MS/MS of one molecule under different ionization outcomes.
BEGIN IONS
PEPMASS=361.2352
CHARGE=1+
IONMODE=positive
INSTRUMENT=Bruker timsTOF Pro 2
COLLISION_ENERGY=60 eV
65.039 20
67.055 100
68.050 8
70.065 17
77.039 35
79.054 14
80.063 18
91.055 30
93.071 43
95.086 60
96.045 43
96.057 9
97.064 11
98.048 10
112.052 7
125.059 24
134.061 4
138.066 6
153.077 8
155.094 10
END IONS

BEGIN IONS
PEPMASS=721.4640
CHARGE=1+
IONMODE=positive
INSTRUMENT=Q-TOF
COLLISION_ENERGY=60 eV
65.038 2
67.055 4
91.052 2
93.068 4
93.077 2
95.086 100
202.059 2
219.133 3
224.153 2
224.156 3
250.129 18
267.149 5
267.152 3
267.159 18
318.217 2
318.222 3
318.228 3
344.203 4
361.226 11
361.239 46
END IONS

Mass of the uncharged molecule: 360.2279 from 361.2352 as [M+H]+; 360.2284 from 721.4640 as [2M+H]+.
Formula: C18H28N6O2
Fragments: from the [2M+H]+ precursor, 318.228 C17H28N5O+, 250.129 C11H16N5O2+, 95.086 C7H11+, 93.068 C7H9+, 67.055 C5H7+
Smiles: C(NC(=O)N1CCC(N(C)Cc2cc(=O)[nH]c(N)n2)C1)(C1CC1)C1CC1
